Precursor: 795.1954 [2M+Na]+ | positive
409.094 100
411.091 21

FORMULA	C20H19ClN2O4
INSTRUMENT	Bruker timsTOF Pro 2
COLLISION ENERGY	20/40/60 eV combined
CCS	271.8
